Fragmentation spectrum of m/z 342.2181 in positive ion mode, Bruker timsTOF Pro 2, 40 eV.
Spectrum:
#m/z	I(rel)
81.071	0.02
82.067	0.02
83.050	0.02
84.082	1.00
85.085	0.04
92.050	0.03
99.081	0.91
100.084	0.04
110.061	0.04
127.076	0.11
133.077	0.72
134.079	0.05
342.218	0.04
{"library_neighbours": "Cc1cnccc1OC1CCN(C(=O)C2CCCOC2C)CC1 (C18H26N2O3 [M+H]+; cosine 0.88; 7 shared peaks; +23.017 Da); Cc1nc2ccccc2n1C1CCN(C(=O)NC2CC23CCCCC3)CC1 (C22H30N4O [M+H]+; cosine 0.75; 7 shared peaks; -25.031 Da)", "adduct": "[M+H]+", "formula": "C20H27N3O2", "precursor_ion": "C20H28N3O2+", "diagnostic_ions": "84.082 = tetrahydropyridinium (piperidine type)", "groups": "amide, benzene ring, piperidine, imidazole", "smiles": "Cc1nc2ccccc2n1C1CCN(C(=O)C2CCCOC2C)CC1"}
